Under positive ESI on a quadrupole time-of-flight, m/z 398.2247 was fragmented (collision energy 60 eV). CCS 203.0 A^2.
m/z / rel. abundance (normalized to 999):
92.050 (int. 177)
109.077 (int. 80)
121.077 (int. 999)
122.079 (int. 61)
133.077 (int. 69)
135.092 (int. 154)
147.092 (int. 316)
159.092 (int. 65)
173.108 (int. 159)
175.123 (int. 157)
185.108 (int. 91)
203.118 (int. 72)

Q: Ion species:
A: [M+H]+
Q: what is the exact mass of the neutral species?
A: 397.2166
Q: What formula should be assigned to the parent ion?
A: C23H29FN3O2+
Q: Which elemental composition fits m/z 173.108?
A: C11H13N2+
Q: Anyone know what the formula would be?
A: C23H28FN3O2
Q: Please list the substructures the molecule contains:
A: amide, aniline nitrogen, benzene ring, pyridine, piperidine, aryl fluoride
Q: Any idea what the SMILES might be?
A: Cc1ccc(N2CCC(C(=O)N3CCC(Oc4ccc(F)cc4)CC3)CC2)nc1
